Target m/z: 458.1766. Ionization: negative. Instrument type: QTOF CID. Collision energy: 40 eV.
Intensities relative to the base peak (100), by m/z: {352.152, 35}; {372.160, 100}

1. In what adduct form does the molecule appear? [M+HCOO]-
2. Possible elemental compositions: C17H22F3N7O2 (-0.8 ppm), C16H26F3N3O6 (+2.5 ppm), C22H27N3O3S (+2.6 ppm); 113 CHNOPSFCl formulas within 10 ppm
3. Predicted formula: C17H22F3N7O2
4. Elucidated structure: C(n1nc(C)c(C2COCCN2C(=O)c2nc3n(n2)CCCN3)c1C)C(F)(F)F
